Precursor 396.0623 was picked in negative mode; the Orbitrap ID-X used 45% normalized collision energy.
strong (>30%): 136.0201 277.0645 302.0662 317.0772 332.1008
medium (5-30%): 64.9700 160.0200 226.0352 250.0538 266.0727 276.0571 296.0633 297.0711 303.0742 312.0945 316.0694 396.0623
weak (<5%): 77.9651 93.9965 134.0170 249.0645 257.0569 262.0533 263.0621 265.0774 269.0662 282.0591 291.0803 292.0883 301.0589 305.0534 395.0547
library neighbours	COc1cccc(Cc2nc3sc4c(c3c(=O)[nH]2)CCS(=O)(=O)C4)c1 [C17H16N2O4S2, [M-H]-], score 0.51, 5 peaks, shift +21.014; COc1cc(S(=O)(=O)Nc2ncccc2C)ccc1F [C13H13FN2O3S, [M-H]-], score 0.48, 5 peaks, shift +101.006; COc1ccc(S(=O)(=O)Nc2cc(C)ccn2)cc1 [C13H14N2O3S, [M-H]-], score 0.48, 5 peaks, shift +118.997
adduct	[M-H]-
neutral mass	397.0708
formula	C17H14F3N3O3S
precursor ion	C17H13F3N3O3S-
class	Organoheterocyclic compounds > Azoles > Pyrazoles
name	Deracoxib
smiles	c1c(-c2cc(C(F)F)nn2-c2ccc(S(N)(=O)=O)cc2)ccc(OC)c1F
